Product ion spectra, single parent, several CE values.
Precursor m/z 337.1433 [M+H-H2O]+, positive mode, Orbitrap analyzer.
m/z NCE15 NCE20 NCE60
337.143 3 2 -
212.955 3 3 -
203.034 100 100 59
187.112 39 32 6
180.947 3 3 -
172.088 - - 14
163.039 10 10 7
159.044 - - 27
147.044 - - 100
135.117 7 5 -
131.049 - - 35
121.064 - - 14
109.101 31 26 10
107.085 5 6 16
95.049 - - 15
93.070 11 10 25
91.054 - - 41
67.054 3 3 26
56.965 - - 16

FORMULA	C21H22O5
NP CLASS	Shikimates and Phenylpropanoids > Coumarins > Furocoumarins
SMILES	CC(C)=CC(O)CC(C)=CCOc1c2ccoc2cc2oc(=O)ccc12
NAME	Notopterol
